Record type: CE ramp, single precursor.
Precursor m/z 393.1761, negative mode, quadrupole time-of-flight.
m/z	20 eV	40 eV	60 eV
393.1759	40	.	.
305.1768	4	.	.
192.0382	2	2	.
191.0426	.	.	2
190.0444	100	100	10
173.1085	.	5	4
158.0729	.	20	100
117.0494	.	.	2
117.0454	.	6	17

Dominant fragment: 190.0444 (C9H8N3S-) at low energy, 158.0729 (C9H8N3-) at high energy.
Adduct	[M-H]-
Fragments	190.0444 C9H8N3S-, 158.0729 C9H8N3-
Formula	C22H26N4OS
Smiles	c1(NC(=O)C(C)Sc2nnc(C)n2-c2ccccc2)ccccc1C(C)CC
Name	N-[2-(butan-2-yl)phenyl]-2-[(5-methyl-4-phenyl-4H-1,2,4-triazol-3-yl)sulfanyl]propanamide
